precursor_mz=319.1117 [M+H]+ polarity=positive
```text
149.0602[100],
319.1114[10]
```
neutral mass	318.1038
formula	C16H18N2O3S
fragments	149.0602 C9H9O2+
groups	tertiary amine; benzene ring; morpholine; thiazole
smiles	c1csc(C2CN(Cc3ccc4c(c3)OCCO4)CCO2)n1
instrument	Bruker timsTOF Pro 2
collision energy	20 eV
ccs	170.6
